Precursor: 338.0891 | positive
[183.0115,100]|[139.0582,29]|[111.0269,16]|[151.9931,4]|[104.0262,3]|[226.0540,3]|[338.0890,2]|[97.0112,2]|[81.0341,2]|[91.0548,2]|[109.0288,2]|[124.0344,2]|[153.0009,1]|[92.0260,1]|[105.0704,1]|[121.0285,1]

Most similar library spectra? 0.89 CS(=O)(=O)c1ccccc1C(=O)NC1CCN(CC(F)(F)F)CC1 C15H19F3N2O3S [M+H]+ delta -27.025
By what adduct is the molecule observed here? [M+H]+
So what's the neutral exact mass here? 337.0806
Formula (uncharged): C16H19NO3S2
Detected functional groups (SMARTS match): amide; sulfone; benzene ring; thiophene
Top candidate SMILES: Cc1ccc(CC(C)NC(=O)c2ccccc2S(C)(=O)=O)s1
Which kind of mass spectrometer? Bruker timsTOF Pro 2
CE: 20/40/60 eV combined
CCS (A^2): 171.0
